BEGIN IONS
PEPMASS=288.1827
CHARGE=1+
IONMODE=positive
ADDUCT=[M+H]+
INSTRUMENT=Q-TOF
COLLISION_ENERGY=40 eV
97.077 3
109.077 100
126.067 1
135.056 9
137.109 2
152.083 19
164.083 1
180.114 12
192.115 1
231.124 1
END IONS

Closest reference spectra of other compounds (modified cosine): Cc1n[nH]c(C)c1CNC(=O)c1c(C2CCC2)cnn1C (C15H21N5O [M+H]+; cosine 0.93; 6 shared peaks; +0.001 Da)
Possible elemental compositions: C12H22FN5O2 (-1.1 ppm), C15H21N5O (+2.8 ppm), C15H29NS2 (+4.5 ppm), C10H21F4N5 (+7.4 ppm); 10 CHNOPSFCl formulas within 10 ppm
Which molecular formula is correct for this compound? C15H21N5O
Molecular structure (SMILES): Cc1c(CNC(=O)c2c(C3CCC3)cnn2C)cnn1C
Annotated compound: 4-cyclobutyl-N-[(1,5-dimethyl-1H-pyrazol-4-yl)methyl]-1-methyl-1H-pyrazole-5-carboxamide
